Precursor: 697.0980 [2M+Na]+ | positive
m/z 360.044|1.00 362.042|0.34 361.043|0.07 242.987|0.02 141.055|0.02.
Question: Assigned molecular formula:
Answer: C16H16ClNO3S
Question: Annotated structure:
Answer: CCOc1ccc(Cl)cc1S(=O)(=O)N1CCc2ccccc21
Question: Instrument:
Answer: Bruker timsTOF Pro 2
Question: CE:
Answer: 40 eV
Question: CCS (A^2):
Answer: 250.7
